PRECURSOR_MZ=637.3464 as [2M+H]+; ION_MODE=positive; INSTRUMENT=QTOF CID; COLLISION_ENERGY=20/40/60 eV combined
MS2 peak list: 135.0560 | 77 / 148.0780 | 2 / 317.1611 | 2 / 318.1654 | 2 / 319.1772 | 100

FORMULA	C16H22N4O3
RDBE	8
SMILES	CNc1ccc(C(=O)N2CCN(C(=O)C3CCCO3)CC2)cn1
